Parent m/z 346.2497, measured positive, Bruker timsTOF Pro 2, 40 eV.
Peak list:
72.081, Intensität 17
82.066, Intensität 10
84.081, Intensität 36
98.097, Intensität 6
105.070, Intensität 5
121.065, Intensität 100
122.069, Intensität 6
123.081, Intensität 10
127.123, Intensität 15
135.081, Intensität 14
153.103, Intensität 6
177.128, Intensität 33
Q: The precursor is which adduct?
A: [M+H]+
Q: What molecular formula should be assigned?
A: C20H31N3O2
Q: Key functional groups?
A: tertiary amine; urea; benzene ring; piperidine
Q: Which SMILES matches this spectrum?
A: N12CCC(CC1)N(C(=O)NCc1ccc(C)cc1OCC(C)C)CC2
